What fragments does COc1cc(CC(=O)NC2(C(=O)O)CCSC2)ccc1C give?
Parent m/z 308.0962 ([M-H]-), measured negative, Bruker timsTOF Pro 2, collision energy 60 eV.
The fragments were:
[146.0396,15]|[146.0357,70] "C9H6O2-"|[145.0296,18] "C9H5O2-"|[135.0862,7]|[135.0831,27] "C9H11O-"|[120.0579,100] "C8H8O-"|[117.0339,16] "C8H5O-"|[102.0378,39] "C4H8NS-"|[102.0350,12]
